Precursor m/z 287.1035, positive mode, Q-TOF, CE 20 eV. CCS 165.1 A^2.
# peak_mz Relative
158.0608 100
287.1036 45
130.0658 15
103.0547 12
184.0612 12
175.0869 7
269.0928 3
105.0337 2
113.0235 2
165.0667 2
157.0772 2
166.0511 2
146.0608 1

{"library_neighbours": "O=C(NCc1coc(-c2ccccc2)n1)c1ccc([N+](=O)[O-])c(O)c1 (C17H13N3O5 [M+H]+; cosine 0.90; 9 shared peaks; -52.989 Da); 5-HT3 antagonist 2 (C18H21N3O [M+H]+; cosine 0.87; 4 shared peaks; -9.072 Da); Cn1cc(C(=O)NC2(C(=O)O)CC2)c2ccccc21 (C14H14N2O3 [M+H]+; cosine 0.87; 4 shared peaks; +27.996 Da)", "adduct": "[M+H]+", "formula": "C15H14N2O4", "neutral_losses": "H2O (water) to 269.0928", "groups": "carboxylic acid; amide; benzene ring", "smiles": "O=C(O)C1(C(=O)NCc2coc(-c3ccccc3)n2)CC1"}
